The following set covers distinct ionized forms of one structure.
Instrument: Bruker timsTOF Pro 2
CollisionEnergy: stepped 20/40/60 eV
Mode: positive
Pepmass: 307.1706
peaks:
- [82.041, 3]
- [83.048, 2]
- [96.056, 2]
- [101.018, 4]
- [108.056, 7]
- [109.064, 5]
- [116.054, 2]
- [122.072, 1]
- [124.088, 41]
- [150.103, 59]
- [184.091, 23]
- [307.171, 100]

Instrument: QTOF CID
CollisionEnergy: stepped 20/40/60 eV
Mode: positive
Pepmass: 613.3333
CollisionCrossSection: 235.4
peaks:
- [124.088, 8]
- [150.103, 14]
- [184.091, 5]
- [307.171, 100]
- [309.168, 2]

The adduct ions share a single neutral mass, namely 306.1633 from 307.1706 as [M+H]+, 306.1630 from 613.3333 as [2M+H]+.
1. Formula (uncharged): C14H22N6S
2. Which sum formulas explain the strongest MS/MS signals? from the [M+H]+ precursor, 184.091 C8H14N3S+; 150.103 C8H12N3+; 124.088 C6H10N3+; 109.064 C5H7N3+; 108.056 C5H6N3+
3. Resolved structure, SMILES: n1c(C(C)(C)C)nsc1NC(C)c1nnc2n1CCCC2
